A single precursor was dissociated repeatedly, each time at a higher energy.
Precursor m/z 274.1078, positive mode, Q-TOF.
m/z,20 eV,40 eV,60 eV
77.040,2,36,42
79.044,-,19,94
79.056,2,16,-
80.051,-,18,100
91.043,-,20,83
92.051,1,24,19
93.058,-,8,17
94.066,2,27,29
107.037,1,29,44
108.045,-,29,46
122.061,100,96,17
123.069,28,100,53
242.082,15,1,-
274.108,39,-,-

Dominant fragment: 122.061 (C7H8NO+) at low energy, 80.051 (C5H6N+) at high energy.
Which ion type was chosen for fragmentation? [M+H]+
List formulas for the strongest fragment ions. 242.082 C14H12NO3+, 123.069 C7H9NO+, 122.061 C7H8NO+, 108.045 C6H6NO+, 107.037 C6H5NO+, 94.066 C6H8N+, 93.058 C6H7N+, 92.051 C6H6N+
Molecular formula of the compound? C15H15NO4
Tentative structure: COC(=O)c1ccc(OCc2cccc(OC)n2)cc1
